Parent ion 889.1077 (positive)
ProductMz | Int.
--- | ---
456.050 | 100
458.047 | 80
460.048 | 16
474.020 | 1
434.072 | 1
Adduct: [2M+Na]+
Neutral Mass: 433.0596
Formula: C20H17Cl2N3O4
Instrument: Bruker timsTOF Pro 2
Collision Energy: stepped 20/40/60 eV
Ccs: 278.0
